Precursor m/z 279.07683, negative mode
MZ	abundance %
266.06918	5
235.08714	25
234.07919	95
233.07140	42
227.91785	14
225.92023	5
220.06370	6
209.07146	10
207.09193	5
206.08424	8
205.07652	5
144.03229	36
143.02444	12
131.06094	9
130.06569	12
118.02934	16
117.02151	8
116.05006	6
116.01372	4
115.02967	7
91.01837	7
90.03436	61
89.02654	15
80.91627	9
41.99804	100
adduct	[M-H]-
formula	C16H12N2O3
fragments	234.07919 C15H10N2O-; 233.07140 C15H9N2O-; 144.03229 C8H4N2O-
groups	carboxylic acid; benzene ring
smiles	Cc1ccc(-c2noc(-c3ccc(C(=O)O)cc3)n2)cc1
instrument	Orbitrap ID-X
collision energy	NCE 60%
